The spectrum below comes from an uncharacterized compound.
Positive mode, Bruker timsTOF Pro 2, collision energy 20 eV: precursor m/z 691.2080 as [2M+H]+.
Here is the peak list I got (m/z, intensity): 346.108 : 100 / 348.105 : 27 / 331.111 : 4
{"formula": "C16H16ClN5O2", "smiles": "O=C(c1cc2cc(Cl)ccc2[nH]1)N1CCOC(Cn2ccnn2)C1"}
